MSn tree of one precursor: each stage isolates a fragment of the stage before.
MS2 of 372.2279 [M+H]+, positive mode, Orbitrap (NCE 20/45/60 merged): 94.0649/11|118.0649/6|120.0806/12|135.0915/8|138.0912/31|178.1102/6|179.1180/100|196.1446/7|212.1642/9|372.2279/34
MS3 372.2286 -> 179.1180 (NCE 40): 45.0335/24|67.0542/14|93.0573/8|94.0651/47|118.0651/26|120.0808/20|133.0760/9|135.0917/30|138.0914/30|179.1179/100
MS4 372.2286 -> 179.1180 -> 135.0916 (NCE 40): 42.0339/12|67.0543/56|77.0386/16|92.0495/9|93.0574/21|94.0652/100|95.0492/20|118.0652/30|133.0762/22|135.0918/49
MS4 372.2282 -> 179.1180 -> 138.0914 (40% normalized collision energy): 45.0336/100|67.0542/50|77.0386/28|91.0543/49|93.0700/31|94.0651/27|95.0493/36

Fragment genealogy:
C21H30N3O3+ -(C11H15NO2)-> C10H15N2O+ -(C2H4O)-> C8H11N2+
C21H30N3O3+ -(C11H15NO2)-> C10H15N2O+ -(C2H3N)-> C8H12NO+
What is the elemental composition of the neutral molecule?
C21H29N3O3
Q: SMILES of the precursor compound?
Cc1nc2c(n1CCO)CCC(NC(=O)Cc1cccc(OC(C)C)c1)C2
